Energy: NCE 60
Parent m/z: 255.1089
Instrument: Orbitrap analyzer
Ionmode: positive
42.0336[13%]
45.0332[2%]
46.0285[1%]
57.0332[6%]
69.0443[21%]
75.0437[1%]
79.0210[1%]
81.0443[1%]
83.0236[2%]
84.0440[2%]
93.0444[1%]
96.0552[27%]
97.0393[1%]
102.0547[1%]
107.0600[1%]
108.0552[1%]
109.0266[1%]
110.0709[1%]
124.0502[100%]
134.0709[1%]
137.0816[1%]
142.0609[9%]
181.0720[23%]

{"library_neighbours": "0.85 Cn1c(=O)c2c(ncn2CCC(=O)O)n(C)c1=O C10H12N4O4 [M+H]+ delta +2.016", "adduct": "[M+H]+", "formula": "C10H14N4O4", "precursor_ion": "C10H15N4O4+", "rdbe": "6", "class": "Imidazopyrimidines / Purines and purine derivatives", "np_class": "Alkaloids; Pseudoalkaloids; Purine alkaloids", "smiles": "Cn1c(=O)c2c(ncn2CC(O)CO)n(C)c1=O", "name": "dyphylline", "main_family": "Rutaceae"}
